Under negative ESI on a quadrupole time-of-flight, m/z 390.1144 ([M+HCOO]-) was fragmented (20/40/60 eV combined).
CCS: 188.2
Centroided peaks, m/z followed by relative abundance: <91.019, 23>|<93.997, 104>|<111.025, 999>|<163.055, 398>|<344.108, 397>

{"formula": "C14H20FN3O4S", "smiles": "CS(=O)(=O)N1CCN(C(=O)NCCOc2ccc(F)cc2)CC1"}
